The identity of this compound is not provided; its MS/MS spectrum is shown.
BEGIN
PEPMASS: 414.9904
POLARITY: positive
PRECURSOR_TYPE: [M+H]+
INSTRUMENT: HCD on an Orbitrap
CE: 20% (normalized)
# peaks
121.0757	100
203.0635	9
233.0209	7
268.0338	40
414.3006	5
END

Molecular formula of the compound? C15H14N2O4S4. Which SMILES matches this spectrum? Cc1cccc(NS(=O)(=O)c2cccs2)c1NS(=O)(=O)c1cccs1.
